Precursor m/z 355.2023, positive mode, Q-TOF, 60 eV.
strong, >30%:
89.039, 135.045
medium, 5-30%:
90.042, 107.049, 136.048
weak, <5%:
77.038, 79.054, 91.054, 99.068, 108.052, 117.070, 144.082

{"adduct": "[M+H]+", "precursor_ion": "C21H27N2O3+", "fragments": "135.045 C8H7O2+, 107.049 C7H7O+, 89.039 C7H5+", "formula": "C21H26N2O3", "rdbe": "10", "smiles": "CN(CC1OCCN(C)C1c1ccccc1)C(=O)c1cccc(CO)c1", "name": "3-(hydroxymethyl)-N-methyl-N-{[(2S,3S)-4-methyl-3-phenylmorpholin-2-yl]methyl}benzamide"}
